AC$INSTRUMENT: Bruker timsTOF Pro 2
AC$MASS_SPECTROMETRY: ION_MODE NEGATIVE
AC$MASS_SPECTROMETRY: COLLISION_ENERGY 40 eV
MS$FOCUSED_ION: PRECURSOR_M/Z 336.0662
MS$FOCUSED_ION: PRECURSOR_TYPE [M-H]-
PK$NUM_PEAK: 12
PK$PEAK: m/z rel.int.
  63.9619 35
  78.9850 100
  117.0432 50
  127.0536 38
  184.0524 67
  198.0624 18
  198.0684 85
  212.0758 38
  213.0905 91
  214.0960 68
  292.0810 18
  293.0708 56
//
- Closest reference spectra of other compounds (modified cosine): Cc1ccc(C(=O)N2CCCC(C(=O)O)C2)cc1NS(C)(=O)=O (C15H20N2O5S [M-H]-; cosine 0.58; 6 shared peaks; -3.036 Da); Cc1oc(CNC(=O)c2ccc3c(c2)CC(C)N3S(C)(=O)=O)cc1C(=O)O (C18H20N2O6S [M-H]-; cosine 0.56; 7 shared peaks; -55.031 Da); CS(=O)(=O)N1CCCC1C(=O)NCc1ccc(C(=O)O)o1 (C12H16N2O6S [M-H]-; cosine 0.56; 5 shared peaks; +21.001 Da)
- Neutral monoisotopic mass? 337.0732
- Molecular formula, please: C14H15N3O5S
- 2D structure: CS(=O)(=O)c1nc(C(=O)N2CCCC2C(=O)O)c2ccccn12
